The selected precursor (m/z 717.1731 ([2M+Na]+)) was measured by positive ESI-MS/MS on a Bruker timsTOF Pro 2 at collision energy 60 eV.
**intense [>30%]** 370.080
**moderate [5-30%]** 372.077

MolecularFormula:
C14H16F3N3O2S
